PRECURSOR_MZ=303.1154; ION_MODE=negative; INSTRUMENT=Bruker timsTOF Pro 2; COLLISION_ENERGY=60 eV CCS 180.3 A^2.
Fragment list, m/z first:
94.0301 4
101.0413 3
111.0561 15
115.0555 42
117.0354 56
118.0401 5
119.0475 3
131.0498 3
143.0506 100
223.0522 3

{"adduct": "[M-H]-", "formula": "C16H17FN2O3", "smiles": "Cc1oc2ccccc2c1CC(=O)N1CC(F)CC1C(N)=O"}
